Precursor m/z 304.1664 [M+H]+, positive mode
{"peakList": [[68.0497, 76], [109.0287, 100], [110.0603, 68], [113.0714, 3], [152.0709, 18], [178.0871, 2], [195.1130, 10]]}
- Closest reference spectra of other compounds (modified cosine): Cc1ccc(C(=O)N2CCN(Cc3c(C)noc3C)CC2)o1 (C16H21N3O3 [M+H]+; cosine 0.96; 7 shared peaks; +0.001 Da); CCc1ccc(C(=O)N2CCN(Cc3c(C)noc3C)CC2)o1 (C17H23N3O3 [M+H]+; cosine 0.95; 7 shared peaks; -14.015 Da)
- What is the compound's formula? C16H21N3O3
- Total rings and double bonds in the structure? 8
- What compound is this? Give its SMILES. Cc1ccoc1C(=O)N1CCN(Cc2c(C)noc2C)CC1
- Instrument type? Bruker timsTOF Pro 2
- Energy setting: 40 eV
- Collision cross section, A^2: 176.2
